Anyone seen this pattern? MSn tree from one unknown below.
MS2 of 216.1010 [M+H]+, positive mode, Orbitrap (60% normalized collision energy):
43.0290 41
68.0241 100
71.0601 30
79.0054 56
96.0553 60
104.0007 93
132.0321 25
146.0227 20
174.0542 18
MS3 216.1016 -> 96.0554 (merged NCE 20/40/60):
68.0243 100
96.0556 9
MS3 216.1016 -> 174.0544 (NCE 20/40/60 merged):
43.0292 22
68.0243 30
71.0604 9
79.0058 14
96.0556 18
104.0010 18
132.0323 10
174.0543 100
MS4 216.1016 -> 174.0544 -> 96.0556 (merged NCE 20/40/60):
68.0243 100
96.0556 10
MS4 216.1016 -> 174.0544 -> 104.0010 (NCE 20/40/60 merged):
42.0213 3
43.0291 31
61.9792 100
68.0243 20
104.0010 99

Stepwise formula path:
C8H15ClN5+ -(C3H6)-> C5H9ClN5+
Anyone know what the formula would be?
C8H14ClN5
What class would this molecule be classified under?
Triazines / 1,3,5-triazines
Structure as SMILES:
CCNc1nc(Cl)nc(NC(C)C)n1
What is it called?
atrazine
